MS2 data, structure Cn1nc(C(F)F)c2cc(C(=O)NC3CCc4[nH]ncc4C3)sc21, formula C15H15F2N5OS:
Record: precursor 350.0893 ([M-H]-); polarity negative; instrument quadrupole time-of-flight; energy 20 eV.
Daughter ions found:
162.067: 100% [C8H8N3O-], 187.015: 46% [C7H5F2N2S-], 350.090: 45% [C15H14F2N5OS-]
Ion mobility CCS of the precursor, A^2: 186.2
